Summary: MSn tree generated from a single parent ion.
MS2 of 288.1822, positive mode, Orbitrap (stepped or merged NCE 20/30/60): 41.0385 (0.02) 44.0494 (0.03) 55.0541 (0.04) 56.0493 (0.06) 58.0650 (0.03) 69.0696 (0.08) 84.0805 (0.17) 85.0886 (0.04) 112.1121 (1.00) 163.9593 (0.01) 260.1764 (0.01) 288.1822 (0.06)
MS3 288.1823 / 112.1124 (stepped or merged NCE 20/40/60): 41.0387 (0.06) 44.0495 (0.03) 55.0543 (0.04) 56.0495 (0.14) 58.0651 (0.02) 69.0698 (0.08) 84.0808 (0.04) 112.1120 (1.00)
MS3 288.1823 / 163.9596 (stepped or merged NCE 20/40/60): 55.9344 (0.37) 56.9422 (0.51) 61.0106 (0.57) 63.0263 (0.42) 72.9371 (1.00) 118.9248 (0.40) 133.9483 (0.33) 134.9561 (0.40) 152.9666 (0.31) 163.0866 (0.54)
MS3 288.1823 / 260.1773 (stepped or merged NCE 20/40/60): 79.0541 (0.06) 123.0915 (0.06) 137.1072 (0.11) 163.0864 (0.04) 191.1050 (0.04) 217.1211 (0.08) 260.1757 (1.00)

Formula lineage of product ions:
C15H22N5O+, minus C8H8N4O gives C7H14N+
C15H22N5O+, minus N2 gives C15H22N3O+
1. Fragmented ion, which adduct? [M+H]+
2. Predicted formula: C15H21N5O
3. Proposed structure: OCc1cccc(-c2cn(CCN3CCCCC3)nn2)n1
